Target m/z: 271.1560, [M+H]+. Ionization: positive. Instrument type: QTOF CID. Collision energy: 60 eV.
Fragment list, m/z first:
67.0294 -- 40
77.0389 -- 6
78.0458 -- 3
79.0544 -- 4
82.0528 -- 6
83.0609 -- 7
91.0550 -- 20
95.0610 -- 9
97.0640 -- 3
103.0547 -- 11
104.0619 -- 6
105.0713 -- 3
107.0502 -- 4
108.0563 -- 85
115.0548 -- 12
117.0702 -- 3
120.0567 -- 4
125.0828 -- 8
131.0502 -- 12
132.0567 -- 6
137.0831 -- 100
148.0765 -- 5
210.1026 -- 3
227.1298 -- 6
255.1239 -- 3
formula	C15H18N4O
smiles	COc1ccc2c(c1)CN(c1cc(C)nc(N)n1)CC2
